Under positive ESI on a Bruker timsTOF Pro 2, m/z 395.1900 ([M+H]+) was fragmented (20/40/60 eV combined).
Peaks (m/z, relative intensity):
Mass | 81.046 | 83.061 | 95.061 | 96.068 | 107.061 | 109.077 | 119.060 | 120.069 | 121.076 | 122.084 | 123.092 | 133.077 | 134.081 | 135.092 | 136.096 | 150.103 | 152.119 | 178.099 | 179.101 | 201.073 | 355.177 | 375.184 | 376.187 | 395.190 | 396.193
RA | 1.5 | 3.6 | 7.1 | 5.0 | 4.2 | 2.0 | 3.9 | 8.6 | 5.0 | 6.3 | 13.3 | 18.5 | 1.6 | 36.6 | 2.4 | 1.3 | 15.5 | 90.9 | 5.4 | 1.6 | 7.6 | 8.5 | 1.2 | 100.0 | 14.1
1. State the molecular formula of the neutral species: C19H24F2N4O3
2. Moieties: methoxy, urea, benzene ring, pyrrolidine, imidazole
3. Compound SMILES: COc1ccc(CCNC(=O)N2CCC(c3nccn3C)C2)cc1OC(F)F
